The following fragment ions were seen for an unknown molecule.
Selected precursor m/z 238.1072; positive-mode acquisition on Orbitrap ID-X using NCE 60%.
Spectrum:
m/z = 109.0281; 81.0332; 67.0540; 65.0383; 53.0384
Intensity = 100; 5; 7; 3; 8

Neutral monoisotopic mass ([M+H]+): 238.1072 - 1.0073 = 237.0999 Da
Mass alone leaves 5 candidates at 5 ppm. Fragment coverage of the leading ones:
C10H17F2NOS +0.1 ppm, 19%
C12H15NO4 -0.8 ppm, 100%
C7H16ClN5O2 +2.8 ppm, 12%
C6H16N5O3P +3.6 ppm, 19%
C13H16FNS +5.0 ppm, 14%
Selected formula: C12H15NO4 (error -0.8 ppm, RDBE 6).
Interpreting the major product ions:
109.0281 C6H5O2+, loss of C6H11NO2
81.0332 C5H5O+, loss of C7H11NO3
67.0540 C5H7+, loss of C7H9NO4
53.0384 C4H5+, loss of C8H11NO4
Possible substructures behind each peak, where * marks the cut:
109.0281 *C(=O)c1occc1C
81.0332 *c1occc1C
67.0540 *C1CCC(*)C1
Spectrum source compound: o1ccc(C)c1C(=O)NC1CCC(C(=O)O)C1, C12H15NO4.
